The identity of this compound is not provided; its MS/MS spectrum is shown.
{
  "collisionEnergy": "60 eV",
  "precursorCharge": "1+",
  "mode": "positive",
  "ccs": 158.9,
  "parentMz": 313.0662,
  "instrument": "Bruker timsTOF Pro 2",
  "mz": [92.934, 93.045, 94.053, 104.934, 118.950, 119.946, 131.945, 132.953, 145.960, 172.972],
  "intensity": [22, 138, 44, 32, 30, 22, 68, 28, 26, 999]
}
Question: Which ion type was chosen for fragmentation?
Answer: [M+H]+
Question: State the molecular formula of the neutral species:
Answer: C12H17BrN4O
Question: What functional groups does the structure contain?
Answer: lactam; tertiary amine; piperidine; pyrazole; aryl bromide
Question: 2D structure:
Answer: Cn1ncc(Br)c1CN1CCCC2C(=O)NCC21
